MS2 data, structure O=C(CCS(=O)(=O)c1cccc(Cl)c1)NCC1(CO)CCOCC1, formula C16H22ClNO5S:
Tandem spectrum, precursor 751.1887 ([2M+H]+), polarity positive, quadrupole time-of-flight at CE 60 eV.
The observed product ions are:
strong (>30%): 84.045 [C4H6NO+] 182.117 [C10H16NO2+]
medium (5-30%): 182.124 248.014 [C9H11ClNO3S+]
